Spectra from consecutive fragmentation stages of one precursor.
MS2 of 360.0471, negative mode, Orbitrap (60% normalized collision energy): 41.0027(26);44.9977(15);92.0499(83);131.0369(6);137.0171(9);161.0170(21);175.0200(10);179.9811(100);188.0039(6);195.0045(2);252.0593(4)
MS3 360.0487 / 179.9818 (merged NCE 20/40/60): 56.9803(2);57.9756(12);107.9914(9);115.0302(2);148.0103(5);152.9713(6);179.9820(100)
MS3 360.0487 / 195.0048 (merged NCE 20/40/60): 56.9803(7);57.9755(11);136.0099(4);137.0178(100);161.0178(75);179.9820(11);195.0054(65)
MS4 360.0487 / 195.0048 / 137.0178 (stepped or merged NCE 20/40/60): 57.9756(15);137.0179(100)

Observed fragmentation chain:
C16H14N3O3S2-, minus C9H10NO3 gives C7H4N2S2-
C16H14N3O3S2-, minus C8H7NO3 gives C8H7N2S2-, minus C2H2S gives C6H5N2S-
Q: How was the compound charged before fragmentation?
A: [M+HCOO]-
Q: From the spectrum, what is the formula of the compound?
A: C15H13N3OS2
Q: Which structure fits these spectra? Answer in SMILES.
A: O=C(CSCc1ccc2nsnc2c1)Nc1ccccc1
